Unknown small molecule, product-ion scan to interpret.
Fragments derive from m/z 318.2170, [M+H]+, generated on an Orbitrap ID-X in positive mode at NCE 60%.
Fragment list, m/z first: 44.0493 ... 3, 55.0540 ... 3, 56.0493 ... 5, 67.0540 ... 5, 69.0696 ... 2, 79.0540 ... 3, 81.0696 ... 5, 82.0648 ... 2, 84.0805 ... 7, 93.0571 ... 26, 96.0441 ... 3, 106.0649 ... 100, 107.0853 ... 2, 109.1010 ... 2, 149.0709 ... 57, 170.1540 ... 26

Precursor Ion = C18H28N3O2+
Fragments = 149.0709 C8H9N2O+; 106.0649 C7H8N+; 93.0571 C6H7N+
Diagnostic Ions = 84.0805 = tetrahydropyridinium (piperidine type)
Formula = C18H27N3O2
Rdbe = 7
Smiles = O=C(NCCc1cccnc1)N1CCC(C2CCOCC2)CC1
